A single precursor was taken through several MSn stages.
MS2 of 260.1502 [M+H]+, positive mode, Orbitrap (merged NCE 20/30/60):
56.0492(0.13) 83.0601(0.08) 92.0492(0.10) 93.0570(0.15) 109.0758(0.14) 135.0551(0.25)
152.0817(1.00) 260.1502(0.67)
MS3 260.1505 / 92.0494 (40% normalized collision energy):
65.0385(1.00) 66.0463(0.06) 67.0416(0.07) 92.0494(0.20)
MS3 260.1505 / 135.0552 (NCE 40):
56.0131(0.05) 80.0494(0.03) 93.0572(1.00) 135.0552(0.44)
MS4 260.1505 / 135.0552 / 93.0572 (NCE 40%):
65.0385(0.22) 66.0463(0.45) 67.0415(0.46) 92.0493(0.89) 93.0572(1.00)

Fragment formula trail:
C13H18N5O+, minus C7H12N4O gives C6H6N+
C13H18N5O+, minus C6H11N3 gives C7H7N2O+, minus CNO gives C6H7N+
Formula	C13H17N5O
Smiles	N(Cc1cccnc1)C(=O)Nc1c(C)nn(C)c1C
